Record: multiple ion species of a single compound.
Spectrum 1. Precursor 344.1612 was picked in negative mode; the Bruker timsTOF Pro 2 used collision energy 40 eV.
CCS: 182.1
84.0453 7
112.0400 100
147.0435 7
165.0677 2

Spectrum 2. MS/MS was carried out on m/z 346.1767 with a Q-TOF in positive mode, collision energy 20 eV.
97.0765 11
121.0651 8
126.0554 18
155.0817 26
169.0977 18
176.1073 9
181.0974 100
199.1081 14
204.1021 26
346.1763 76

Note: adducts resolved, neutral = 345.1685 from 344.1612 as [M-H]-, 345.1694 from 346.1767 as [M+H]+.
{"formula": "C18H23N3O4", "fragments": "from the [M-H]- precursor, 147.0435 C9H7O2-; 112.0400 C5H6NO2-; 84.0453 C4H6NO-", "smiles": "CNC(=O)C1CC(=O)N(C2CN(C(=O)COc3ccc(C)cc3)C2)C1", "name": "N-methyl-1-{1-[2-(4-methylphenoxy)acetyl]azetidin-3-yl}-5-oxopyrrolidine-3-carboxamide"}
